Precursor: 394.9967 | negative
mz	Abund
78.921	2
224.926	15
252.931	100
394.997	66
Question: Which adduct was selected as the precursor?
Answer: [M-H]-
Question: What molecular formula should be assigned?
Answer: C18H13BrN4S
Question: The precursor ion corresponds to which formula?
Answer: C18H12BrN4S-
Question: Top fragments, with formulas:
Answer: 252.931 C8H4BrN3S-
Question: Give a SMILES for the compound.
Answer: n1nc(-c2ccccc2Br)[nH]c1SCc1cccc2cccnc12
Question: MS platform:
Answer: Bruker timsTOF Pro 2
Question: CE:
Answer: 20 eV
Question: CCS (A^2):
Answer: 185.8
